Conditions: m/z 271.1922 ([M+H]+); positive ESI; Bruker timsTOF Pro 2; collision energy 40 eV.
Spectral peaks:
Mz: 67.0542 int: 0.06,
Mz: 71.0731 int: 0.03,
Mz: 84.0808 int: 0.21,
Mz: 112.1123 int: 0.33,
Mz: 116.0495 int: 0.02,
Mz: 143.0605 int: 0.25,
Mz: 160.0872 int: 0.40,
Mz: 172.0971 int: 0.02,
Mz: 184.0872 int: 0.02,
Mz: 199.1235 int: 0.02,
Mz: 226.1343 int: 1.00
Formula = C16H22N4
Smiles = Cc1ccc2ncnc(NC3CCCC3N(C)C)c2c1
